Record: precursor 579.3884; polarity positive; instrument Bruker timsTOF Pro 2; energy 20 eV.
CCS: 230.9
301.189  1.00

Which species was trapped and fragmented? [2M+Na]+. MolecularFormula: C16H26N2O2. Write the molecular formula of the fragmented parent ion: C32H52N4NaO4+.
